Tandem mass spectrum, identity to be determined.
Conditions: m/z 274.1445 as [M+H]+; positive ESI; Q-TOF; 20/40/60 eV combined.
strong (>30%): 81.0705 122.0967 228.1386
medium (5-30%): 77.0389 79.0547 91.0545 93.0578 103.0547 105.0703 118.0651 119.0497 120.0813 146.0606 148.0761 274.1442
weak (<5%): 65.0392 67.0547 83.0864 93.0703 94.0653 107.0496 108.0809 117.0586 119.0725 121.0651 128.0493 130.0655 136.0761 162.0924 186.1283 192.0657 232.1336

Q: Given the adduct [M+H]+, what is the neutral mass? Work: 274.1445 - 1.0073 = 273.1372 Da.
Candidates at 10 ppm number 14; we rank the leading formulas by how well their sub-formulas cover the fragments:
C16H19NO3 +2.7 ppm, 98%
C10H20N5O2P +6.5 ppm, 94%
C14H16FN5 -6.4 ppm, 87%
C7H21FN5O3P +2.3 ppm, 70%
The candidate C16H19NO3 wins on explained fragment intensity; error +2.7 ppm, RDBE 8.
Annotated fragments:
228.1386 C15H18NO+, loss of formic acid (or H2O + CO) (CH2O2)
146.0606 C9H8NO+, loss of C7H12O2
122.0967 C8H12N+, loss of C8H8O3
120.0813 C8H10N+, loss of C8H10O3
103.0547 C8H7+, loss of C8H13NO3
91.0545 C7H7+, loss of C9H13NO3; benzyl/tropylium
81.0705 C6H9+, loss of C10H11NO3
79.0547 C6H7+, loss of C10H13NO3
77.0389 C6H5+, loss of C10H15NO3; phenyl
Assign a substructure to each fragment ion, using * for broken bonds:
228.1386 *C(C)c1cccc(NC(=O)CC2C=CCC2)c1
122.0967 *Nc1cccc(C(*)C)c1
120.0813 *Nc1cccc(C(*)C)c1
103.0547 *c1cccc(C(*)C)c1
Best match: CC(C(=O)O)c1cccc(NC(=O)CC2C=CCC2)c1 [C16H19NO3]
